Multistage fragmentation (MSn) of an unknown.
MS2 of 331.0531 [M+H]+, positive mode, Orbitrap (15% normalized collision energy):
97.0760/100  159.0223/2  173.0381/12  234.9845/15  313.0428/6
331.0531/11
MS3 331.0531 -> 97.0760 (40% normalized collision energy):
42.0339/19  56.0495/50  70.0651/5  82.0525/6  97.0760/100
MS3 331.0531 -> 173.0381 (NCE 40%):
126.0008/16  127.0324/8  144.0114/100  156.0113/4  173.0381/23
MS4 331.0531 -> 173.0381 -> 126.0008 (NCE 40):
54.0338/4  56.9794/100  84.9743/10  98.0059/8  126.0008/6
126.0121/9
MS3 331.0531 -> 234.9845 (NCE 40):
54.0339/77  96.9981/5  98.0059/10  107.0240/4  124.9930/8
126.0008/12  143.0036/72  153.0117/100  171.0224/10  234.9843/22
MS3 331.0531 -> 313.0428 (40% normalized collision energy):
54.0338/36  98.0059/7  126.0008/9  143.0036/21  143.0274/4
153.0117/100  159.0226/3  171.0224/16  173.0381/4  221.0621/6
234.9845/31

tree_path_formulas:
C11H15N4O4S2+ -(C6H6N2O4S2)-> C5H9N2+
C11H15N4O4S2+ -(C5H6N2O2S)-> C6H9N2O2S+ -(CH5NO)-> C5H4NOS+
C11H15N4O4S2+ -(C5H8N2)-> C6H7N2O4S2+
C11H15N4O4S2+ -(H2O)-> C11H13N4O3S2+
Q: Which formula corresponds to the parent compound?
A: C11H14N4O4S2
Q: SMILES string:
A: Cc1n[nH]c(C)c1S(=O)(=O)NCCc1nc(C(=O)O)cs1
